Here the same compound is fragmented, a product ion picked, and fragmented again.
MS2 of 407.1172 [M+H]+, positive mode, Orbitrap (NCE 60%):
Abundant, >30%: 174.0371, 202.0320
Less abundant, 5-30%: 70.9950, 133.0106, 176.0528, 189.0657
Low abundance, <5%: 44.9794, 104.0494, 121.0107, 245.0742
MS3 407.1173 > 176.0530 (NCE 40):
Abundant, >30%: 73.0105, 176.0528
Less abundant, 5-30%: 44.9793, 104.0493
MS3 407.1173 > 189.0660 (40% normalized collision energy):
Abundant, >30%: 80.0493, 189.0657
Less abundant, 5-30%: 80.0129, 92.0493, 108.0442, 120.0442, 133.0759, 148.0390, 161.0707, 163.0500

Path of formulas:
C21H19N4O3S+ -(C11H9N3O3)-> C10H10NS+
C21H19N4O3S+ -(C11H10N2OS)-> C10H9N2O2+
{"formula": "C21H18N4O3S", "smiles": "Cc1nc(-c2ccccc2)sc1C(=O)NCCn1nc(-c2ccco2)ccc1=O"}
